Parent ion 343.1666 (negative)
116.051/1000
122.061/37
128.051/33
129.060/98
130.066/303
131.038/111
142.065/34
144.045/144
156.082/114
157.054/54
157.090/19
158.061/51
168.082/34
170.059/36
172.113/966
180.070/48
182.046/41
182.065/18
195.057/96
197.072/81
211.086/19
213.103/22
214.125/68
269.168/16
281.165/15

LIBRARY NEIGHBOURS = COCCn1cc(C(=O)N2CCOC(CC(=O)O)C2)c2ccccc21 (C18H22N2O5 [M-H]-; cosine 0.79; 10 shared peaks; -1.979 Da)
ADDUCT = [M-H]-
CANDIDATE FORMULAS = C19H24N2O4 (+0.8 ppm), C12H21F5N6 (-2.6 ppm), C13H25N6O3P (+3.8 ppm), C12H21FN8O3 (+5.3 ppm), C14H30F2N2OS2 (-8.4 ppm); 52 CHNOPSFCl formulas within 10 ppm
FORMULA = C19H24N2O4
FRAGMENTS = 172.113 C12H14N-, 130.066 C9H8N-, 116.051 C8H6N-
SMILES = CC(C)Cn1cc(C(=O)N2CCOC(CC(=O)O)C2)c2ccccc21
INSTRUMENT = Bruker timsTOF Pro 2
COLLISION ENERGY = 60 eV
CCS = 183.6
